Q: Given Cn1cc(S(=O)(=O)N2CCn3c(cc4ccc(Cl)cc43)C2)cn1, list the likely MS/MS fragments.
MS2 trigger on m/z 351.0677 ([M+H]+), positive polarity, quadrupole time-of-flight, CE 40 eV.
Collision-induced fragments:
97.040: 3
115.053: 3
116.062: 3
142.065: 8
143.074: 22
145.008: 3
164.027: 12
171.092: 8
178.042: 100
205.053: 53
